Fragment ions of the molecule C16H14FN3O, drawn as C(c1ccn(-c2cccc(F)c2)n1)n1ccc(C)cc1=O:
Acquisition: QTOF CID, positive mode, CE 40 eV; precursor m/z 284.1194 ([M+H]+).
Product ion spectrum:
large [> 30 %] | 175.068
medium [5–30 %] | 95.029 / 134.041 / 135.048 / 148.056
small [≤ 5 %] | 122.041 / 128.050 / 146.041
